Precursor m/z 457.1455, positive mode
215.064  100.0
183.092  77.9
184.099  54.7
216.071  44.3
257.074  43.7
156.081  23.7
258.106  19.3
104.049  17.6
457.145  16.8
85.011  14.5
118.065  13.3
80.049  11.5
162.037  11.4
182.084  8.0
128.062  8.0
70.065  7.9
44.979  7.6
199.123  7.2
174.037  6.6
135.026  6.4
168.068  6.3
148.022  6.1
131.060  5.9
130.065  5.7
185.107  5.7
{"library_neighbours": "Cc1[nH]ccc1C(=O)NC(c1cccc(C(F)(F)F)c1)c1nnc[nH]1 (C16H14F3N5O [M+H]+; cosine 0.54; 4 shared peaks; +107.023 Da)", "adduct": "[M+H]+", "formula": "C23H25ClN4O2S", "rdbe": "13", "groups": "amide, methoxy, tertiary amine, thioether, benzene ring, piperidine, aryl chloride", "smiles": "COc1ccc(NC(=O)CSC2=NC3(CCN(C)CC3)N=C2c2ccccc2)cc1Cl", "instrument": "Orbitrap ID-X, MSn scans merged into one pseudo-MS2", "collision_energy": "stepped or merged NCE 20/40/45/60"}
